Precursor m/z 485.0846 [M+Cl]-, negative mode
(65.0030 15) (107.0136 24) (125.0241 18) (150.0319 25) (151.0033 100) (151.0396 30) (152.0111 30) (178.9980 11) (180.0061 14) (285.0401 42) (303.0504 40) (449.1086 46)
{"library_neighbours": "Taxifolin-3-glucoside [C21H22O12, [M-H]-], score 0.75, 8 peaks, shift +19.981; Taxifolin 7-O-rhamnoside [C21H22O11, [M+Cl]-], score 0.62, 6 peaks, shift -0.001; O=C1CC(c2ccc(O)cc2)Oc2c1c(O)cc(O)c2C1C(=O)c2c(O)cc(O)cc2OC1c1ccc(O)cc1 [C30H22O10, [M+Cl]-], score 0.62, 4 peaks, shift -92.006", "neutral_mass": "450.1162", "candidate_formulas": "C18H25ClF5O3P (+0.4 ppm), C21H21F3N4S2 (-1.7 ppm), C21H22O11 (-2.3 ppm), C20H21Cl2FN6O (+3.1 ppm); 167 CHNOPSFCl formulas within 5 ppm", "formula": "C21H22O11", "np_class": "Shikimates and Phenylpropanoids / Flavonoids", "smiles": "c1(O)cc(O)cc2c1C(=O)C(OC1OC(C)C(O)C(O)C1O)C(c1ccc(O)c(O)c1)O2", "reported_from": "Smilax glabra, Vitis vinifera, Hypericum perforatum, Engelhardia roxburghiana and others", "instrument": "Orbitrap ID-X, MSn scans merged into one pseudo-MS2", "collision_energy": "NCE 15/20/40/60 merged"}
